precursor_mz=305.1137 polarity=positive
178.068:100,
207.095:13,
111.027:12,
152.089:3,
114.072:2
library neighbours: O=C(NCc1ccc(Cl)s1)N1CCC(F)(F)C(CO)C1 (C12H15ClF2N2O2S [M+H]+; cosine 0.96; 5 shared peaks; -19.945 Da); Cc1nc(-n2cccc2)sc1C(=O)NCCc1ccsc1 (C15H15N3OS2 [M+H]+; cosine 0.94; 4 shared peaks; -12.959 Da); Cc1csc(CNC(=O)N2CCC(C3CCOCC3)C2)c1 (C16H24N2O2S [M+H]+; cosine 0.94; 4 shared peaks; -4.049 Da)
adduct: [M+H]+
candidate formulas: C8H13F5N6O (-2.2 ppm), C13H18F2N2O2S (+2.4 ppm), C13H21O6P (-3.8 ppm), C13H13FN6O2 (-6.5 ppm); 50 CHNOPSFCl formulas within 10 ppm
formula: C13H18F2N2O2S
fragments: 207.095 C11H15N2S+, 152.089 C6H12F2NO+, 111.027 C6H7S+
groups: alcohol, urea, piperidine, thiophene
smiles: Cc1ccc(CNC(=O)N2CCC(F)(F)C(CO)C2)s1
instrument: Bruker timsTOF Pro 2
collision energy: 20 eV
ccs: 164.6
